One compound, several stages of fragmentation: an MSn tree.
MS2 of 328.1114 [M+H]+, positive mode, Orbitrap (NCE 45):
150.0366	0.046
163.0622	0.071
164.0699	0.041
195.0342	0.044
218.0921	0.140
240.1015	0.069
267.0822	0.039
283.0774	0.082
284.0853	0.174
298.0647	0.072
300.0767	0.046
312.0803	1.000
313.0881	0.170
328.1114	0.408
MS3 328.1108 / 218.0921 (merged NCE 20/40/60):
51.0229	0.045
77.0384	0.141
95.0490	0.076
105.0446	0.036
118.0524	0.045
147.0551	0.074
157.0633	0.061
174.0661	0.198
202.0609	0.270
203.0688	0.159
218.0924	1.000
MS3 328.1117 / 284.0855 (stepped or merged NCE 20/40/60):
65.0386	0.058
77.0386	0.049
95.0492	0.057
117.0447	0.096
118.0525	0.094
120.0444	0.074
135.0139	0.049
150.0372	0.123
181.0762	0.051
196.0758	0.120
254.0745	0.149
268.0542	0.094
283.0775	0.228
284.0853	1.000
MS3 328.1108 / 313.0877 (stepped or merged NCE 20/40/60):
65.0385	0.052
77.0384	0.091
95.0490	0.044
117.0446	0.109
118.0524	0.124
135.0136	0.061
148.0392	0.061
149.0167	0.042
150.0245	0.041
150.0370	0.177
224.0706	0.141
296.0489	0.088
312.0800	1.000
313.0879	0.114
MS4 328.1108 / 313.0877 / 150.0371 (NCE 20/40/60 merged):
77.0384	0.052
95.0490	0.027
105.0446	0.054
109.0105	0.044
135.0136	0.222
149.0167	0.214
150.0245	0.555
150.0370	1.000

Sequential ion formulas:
C17H18N3O2S+, minus C2H4O gives C15H14N3OS+
C17H18N3O2S+, minus CH3 gives C16H15N3O2S+
1. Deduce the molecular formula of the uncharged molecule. C17H17N3O2S
2. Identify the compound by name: 3-(3,4-dimethoxyphenyl)-5-(methylsulfanyl)-4-phenyl-4H-1,2,4-triazole
3. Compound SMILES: COc1ccc(-c2nnc(SC)n2-c2ccccc2)cc1OC
